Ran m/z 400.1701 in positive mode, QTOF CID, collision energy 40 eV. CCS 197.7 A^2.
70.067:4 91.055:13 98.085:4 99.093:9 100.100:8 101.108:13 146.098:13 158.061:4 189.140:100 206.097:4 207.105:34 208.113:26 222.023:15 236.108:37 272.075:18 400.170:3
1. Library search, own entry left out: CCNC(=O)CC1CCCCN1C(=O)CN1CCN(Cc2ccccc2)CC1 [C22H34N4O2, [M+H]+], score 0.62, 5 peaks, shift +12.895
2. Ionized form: [M+H]+
3. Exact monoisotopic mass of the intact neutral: 399.1617
4. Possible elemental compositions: C11H26N7O7P (-0.8 ppm), C17H28ClF2NO5 (+1.0 ppm), C21H25N3O3S (+2.9 ppm), C22H26NO4P (+7.2 ppm), C11H26F4N5O4P (-7.6 ppm); 105 CHNOPSFCl formulas within 10 ppm
5. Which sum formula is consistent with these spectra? C21H25N3O3S
6. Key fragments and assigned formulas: 272.075 C15H14NO2S+; 236.108 C16H14NO+; 222.023 C10H8NO3S+; 208.113 C15H14N+; 189.140 C12H17N2+
7. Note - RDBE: 11
8. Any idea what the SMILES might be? CN1CCN(C(C(=O)Nc2ccc3c(c2)S(=O)(=O)CC3)c2ccccc2)CC1
